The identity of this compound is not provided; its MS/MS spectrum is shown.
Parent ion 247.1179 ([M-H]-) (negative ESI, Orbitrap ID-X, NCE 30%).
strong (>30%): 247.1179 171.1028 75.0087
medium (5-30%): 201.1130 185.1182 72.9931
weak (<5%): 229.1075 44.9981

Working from [M-H]-: M = 247.1179 + 1.0073 = 248.1252 Da.
Got 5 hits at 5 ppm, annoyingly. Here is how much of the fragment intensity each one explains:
C12H21FO2S +2.2 ppm, 2%
C11H20O6 -3.3 ppm, 100%
C7H16F4N4O -3.4 ppm, 1%
Second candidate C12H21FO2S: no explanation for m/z 75.0087. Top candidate C11H20O6: C2H3O3-.
Preferred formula C11H20O6 -- -3.3 ppm, RDBE 2, strongest fragment support.
Fragments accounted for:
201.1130 C10H17O4-, loss of formic acid (or H2O + CO) (CH2O2)
185.1182 C10H17O3-, loss of CH2O3
171.1028 C9H15O3-, loss of C2H4O3
75.0087 C2H3O3-, loss of C9H16O3
72.9931 C2HO3-, loss of C9H18O3
Fragment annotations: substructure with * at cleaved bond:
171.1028 *C(O)CCCCCCCC(=O)O
75.0087 *C(O)C(=O)O
72.9931 *C(O)C(=O)O
Which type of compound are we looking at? Hydroxy acids and derivatives
Matched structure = 2,3-Dihydroxyundecanedioic acid, C11H20O6, O=C(O)CCCCCCCC(O)C(O)C(=O)O
